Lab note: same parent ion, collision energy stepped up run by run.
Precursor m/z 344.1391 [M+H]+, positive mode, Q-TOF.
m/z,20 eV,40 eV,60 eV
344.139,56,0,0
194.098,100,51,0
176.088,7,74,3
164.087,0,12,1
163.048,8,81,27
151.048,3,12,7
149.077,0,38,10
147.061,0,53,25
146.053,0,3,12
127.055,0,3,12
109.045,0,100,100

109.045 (C7H6F+) becomes the base peak at high energy, while 194.098 (C11H13FNO+) holds that role at low energy.
Label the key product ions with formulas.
194.098 C11H13FNO+, 164.087 C10H11FN+, 151.048 C5H6F3N2+, 127.055 C10H7+, 109.045 C7H6F+
Empirical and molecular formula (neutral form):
C16H17F4N3O
Connectivity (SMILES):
c1cc(F)ccc1C1CC(O)CN1Cc1nccn1CC(F)(F)F
